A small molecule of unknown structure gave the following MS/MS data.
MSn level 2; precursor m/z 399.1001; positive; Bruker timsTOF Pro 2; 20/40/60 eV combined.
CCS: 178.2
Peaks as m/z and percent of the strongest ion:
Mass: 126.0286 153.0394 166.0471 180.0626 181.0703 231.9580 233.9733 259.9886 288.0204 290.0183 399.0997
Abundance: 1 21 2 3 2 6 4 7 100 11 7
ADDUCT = [M+H]+
FORMULA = C17H21BrF2N4
GROUPS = secondary amine, aniline nitrogen, benzene ring, piperidine, pyrazole, aryl fluoride, aryl bromide
SMILES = Cn1ccc(CNCc2c(Br)cc(F)c(F)c2N2CCCCC2)n1
